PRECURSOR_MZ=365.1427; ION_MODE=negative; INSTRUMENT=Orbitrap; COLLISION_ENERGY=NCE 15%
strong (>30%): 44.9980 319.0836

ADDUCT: [M+Cl]-
FORMULA: C22H22N2O
